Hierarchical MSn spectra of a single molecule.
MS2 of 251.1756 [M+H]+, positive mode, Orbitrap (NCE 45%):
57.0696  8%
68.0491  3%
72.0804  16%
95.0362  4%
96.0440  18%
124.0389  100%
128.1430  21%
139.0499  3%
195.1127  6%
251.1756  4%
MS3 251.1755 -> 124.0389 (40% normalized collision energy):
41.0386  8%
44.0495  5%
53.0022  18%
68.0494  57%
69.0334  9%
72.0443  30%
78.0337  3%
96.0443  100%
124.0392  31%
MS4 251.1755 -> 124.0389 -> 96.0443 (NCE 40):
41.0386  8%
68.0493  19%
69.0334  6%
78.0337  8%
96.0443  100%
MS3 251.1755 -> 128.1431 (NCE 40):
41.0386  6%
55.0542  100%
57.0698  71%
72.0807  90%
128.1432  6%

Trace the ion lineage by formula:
C14H23N2O2+ -(C8H17N)-> C6H6NO2+ -(CO)-> C5H6NO+
C14H23N2O2+ -(C6H5NO2)-> C8H18N+
1. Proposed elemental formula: C14H22N2O2
2. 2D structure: CC(C)CN(CC(C)C)C(=O)c1cncc(O)c1
